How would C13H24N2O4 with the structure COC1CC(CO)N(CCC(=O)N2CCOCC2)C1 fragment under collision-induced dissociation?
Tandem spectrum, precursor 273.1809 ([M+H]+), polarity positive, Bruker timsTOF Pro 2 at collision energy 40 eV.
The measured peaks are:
# strong (> 30 %)
144.1025 [C7H14NO2+]
# medium (5–30 %)
86.0603 [C4H8NO+]	112.0761 [C6H10NO+]
# weak (≤ 5 %)
82.0656 [C5H8N+]	83.0493 [C5H7O+]	84.0809 [C5H10N+]	114.0915 [C6H12NO+]	142.0871 [C7H12NO2+]
